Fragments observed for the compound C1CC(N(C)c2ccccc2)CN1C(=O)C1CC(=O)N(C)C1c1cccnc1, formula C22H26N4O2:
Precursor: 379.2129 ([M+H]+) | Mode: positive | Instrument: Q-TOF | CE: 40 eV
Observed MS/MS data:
70.066 3 C4H8N+
108.081 4 C7H10N+
118.065 10 C8H8N+
121.076 100 C7H9N2+
132.081 12 C9H10N+
160.112 4 C11H14N+
175.087 5 C10H11N2O+
203.082 3 C11H11N2O2+
203.118 3 C12H15N2O+
231.114 6 C13H15N2O2+
259.145 4 C15H19N2O2+
CCS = 189.2
